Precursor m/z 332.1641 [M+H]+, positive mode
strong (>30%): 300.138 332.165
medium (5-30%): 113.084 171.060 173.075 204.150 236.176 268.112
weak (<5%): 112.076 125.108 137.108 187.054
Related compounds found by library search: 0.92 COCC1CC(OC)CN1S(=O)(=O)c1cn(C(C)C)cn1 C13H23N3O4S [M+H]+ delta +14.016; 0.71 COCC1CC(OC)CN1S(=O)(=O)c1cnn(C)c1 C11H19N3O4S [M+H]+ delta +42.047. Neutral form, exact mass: 331.1566. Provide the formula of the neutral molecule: C14H25N3O4S. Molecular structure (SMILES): COCC1CC(OC)CN1S(=O)(=O)c1cn(CC(C)C)cn1. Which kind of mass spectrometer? Bruker timsTOF Pro 2. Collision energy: 20 eV. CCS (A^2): 175.6.
